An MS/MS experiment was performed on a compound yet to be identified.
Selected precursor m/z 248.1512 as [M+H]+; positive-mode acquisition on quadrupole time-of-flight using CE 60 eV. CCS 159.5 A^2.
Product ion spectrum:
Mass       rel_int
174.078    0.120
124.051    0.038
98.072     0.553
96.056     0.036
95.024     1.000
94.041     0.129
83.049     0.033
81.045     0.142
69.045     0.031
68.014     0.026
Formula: C12H17N5O
Smiles: CCC(C)n1nc(NC(=O)c2cn[nH]c2)cc1C
